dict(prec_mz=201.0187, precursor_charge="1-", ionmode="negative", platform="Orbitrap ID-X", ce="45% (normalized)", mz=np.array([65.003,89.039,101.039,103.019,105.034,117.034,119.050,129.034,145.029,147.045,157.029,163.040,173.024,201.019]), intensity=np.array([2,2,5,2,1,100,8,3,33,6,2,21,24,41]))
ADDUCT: [M-H]-
FRAGMENTS: 173.024 C10H5O3-
NEUTRAL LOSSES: CO (carbon monoxide) to 173.024
FORMULA: C11H6O4
CLASS: Coumarins and derivatives / Furanocoumarins
SMILES: c12cc3occc3c(O)c1ccc(=O)o2
NAME: Bergaptol
